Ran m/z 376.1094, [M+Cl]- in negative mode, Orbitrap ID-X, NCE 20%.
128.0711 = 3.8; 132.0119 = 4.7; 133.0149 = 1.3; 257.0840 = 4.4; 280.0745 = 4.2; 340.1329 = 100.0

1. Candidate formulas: C16H16FN7O (-0.1 ppm), C12H21F2N3O6 (+0.5 ppm), C11H25ClN5O3P (+4.8 ppm), C14H21FN5O2P (-5.0 ppm); 28 CHNOPSFCl formulas within 5 ppm
2. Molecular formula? C16H16FN7O
3. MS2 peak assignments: 340.1329 C16H15FN7O-; 280.0745 C13H7FN7-; 257.0840 C13H10FN4O-
4. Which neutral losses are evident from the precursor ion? ClH (hydrogen chloride) to 340.1329
5. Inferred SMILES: Cn1nncc1C(=O)NC1CCc2nnc(-c3ccc(F)cc3)n2C1
